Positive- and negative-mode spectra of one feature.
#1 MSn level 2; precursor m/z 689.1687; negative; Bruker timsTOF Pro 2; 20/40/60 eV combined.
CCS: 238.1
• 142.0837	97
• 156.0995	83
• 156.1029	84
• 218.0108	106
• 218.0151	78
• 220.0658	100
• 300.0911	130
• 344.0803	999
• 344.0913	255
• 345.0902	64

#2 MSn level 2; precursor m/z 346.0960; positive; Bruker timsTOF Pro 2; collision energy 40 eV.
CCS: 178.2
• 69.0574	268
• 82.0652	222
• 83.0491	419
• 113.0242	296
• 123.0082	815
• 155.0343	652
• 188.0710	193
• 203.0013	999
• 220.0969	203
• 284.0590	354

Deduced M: 345.0880 from 689.1687 as [2M-H]-, 345.0887 from 346.0960 as [M+H]+.
FORMULA	C14H19NO7S
FRAGMENTS	from the [2M-H]- precursor, 220.0658 C8H14NO4S-
SMILES	C1CC(CC(=O)O)CCN1S(=O)(=O)c1cc(C(=O)OC)c(C)o1
